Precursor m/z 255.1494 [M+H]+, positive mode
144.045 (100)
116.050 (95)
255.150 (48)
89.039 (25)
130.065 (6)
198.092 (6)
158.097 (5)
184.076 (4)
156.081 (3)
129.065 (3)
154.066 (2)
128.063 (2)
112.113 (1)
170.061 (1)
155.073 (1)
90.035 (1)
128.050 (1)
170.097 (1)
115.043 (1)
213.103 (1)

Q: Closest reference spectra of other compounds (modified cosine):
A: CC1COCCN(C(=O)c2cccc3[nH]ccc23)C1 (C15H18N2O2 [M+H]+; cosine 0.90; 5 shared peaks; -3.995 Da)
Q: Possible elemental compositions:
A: C16H18N2O (+0.8 ppm), C13H19FN2O2 (-3.7 ppm), C6H19FN8S (-6.4 ppm); 12 CHNOPSFCl formulas within 10 ppm
Q: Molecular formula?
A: C16H18N2O
Q: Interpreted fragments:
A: 198.092 C13H12NO+, 184.076 C12H10NO+, 144.045 C9H6NO+, 116.050 C8H6N+
Q: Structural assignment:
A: O=C(c1cccc2cc[nH]c12)N(CC1CC1)C1CC1
Q: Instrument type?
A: Bruker timsTOF Pro 2
Q: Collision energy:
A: 20/40/60 eV combined
Q: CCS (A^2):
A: 157.4
